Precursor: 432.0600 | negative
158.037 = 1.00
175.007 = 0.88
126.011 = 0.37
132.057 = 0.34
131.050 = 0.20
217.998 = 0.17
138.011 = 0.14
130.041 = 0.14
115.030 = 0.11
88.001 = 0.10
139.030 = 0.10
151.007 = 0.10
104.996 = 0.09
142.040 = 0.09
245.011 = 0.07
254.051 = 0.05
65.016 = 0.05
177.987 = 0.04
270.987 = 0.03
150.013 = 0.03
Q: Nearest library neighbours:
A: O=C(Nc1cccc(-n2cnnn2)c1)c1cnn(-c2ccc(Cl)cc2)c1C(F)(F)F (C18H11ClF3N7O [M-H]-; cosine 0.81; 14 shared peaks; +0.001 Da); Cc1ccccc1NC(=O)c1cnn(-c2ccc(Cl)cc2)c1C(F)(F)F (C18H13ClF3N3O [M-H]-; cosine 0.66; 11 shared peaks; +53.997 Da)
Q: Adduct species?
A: [M-H]-
Q: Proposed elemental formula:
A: C18H11ClF3N7O
Q: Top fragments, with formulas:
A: 245.011 C10H5ClF3N2-; 175.007 C9H4ClN2-; 139.030 C9H3N2-; 130.041 C7H4N3-
Q: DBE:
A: 15
Q: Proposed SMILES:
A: O=C(Nc1ccc(-n2cnnn2)cc1)c1cnn(-c2ccc(Cl)cc2)c1C(F)(F)F
Q: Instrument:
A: Bruker timsTOF Pro 2
Q: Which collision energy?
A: 60 eV
Q: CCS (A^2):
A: 201.1
